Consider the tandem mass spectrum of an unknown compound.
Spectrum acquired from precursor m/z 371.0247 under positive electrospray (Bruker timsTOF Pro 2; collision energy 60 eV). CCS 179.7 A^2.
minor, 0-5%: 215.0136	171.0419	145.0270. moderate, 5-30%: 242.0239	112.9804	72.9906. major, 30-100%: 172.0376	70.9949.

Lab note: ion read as [M+H]+, so M = 371.0247 - 1.0073 = 370.0174 Da.
Of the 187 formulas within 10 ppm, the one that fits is C14H9F3N4OS2 (+1.2 ppm, RDBE 11).
Fragment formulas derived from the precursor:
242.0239 C11H7F3NS+, loss of C3H3N3OS
112.9804 C3HN2OS+, loss of C11H9F3N2S
Substructure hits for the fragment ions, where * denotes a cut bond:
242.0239 *Cc1csc(-c2ccc(C(F)(F)F)cc2)n1
112.9804 *C(=O)c1cnsn1
Note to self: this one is O=C(NCc1csc(-c2ccc(C(F)(F)F)cc2)n1)c1cnsn1, C14H9F3N4OS2.
